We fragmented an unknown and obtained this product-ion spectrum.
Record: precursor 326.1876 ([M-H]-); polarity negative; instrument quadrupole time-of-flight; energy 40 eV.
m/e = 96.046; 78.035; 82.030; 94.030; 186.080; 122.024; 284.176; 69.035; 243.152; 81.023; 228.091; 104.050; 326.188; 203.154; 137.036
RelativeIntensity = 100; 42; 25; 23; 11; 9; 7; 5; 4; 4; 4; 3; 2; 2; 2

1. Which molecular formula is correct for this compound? C19H25N3O2
2. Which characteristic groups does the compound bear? amide; tertiary amine; benzene ring; piperidine
3. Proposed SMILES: o1nc(CC(=O)Nc2ccc(CN3CCCC(C)C3)cc2)cc1C
